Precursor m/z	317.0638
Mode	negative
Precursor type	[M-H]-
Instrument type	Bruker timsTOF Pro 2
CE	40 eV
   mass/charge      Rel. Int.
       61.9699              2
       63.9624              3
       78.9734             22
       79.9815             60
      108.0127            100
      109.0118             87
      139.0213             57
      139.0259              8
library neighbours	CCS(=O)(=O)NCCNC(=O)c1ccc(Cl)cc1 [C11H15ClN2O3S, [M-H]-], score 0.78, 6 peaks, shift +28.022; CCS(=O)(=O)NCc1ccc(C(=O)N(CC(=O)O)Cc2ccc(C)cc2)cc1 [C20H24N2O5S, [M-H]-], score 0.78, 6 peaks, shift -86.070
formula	C12H18N2O4S2
fragments	109.0118 C6H5S-, 108.0127 C2H6NO2S-, 79.9815 H2NO2S-
name	N-(2-ethanesulfonamidoethyl)-4H,6H,7H-thieno[3,2-c]pyran-2-carboxamide
smiles	CCS(=O)(=O)NCCNC(=O)c1cc2c(s1)CCOC2
